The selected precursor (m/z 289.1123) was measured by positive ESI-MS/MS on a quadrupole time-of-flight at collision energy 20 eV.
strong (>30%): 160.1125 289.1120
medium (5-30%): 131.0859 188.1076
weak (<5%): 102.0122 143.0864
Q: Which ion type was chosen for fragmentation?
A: [M+H]+
Q: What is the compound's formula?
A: C14H16N4OS
Q: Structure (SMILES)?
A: O=C(CN1CCCC1c1ccccc1)Nc1nncs1
